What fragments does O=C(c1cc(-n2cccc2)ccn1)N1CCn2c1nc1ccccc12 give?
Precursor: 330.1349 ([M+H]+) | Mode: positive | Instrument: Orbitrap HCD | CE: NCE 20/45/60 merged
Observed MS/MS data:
mz,intensity,formula
65.0383,28,
116.0494,109,C8H6N+
134.0600,114,
142.0526,49,C9H6N2+
143.0604,178,C9H7N2+
161.0710,999,
189.0661,39,
330.1350,753,C19H16N5O+
